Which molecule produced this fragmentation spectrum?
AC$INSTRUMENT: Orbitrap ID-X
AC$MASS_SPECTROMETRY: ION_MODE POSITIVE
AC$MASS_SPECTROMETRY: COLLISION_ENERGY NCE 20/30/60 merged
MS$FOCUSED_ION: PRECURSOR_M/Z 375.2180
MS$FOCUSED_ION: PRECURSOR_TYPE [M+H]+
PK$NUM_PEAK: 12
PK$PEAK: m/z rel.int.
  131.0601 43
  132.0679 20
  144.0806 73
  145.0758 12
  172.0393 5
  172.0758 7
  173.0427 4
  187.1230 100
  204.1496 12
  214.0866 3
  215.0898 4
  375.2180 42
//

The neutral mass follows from [M+H]+ as 375.2180 - 1.0073 = 374.2107 Da.
Of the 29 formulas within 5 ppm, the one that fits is C23H26N4O (+0.2 ppm, RDBE 13).
Fragments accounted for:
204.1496 C12H18N3+, loss of C11H9NO
187.1230 C12H15N2+, loss of C11H12N2O
172.0758 C11H10NO+, loss of C12H17N3
145.0758 C9H9N2+, loss of C14H18N2O
144.0806 C10H10N+, loss of C13H17N3O
132.0679 C8H8N2+, loss of C15H19N2O
131.0601 C8H7N2+, loss of C15H20N2O
The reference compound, CC(C)CC(NC(=O)Cc1cn(C)c2ccccc12)c1nc2ccccc2[nH]1, has the formula C23H26N4O.
So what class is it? Organoheterocyclic compounds / Indoles and derivatives
